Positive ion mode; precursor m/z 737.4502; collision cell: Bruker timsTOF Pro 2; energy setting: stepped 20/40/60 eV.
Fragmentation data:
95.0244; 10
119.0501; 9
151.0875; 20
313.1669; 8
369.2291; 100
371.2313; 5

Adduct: [2M+H]+
Neutral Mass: 368.2212
Formula: C21H28N4O2
Precursor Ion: C42H57N8O4+
Fragments: 369.2291 C21H29N4O2+, 313.1669 C17H21N4O2+, 151.0875 C8H11N2O+, 119.0501 C8H7O+, 95.0244 C4H3N2O+
Groups: amide, benzene ring, piperidine, pyrazole
Name: N-[1-(1-tert-butyl-1H-pyrazole-4-carbonyl)piperidin-4-yl]-2-methylbenzamide
Smiles: Cc1ccccc1C(=O)NC1CCN(C(=O)c2cnn(C(C)(C)C)c2)CC1
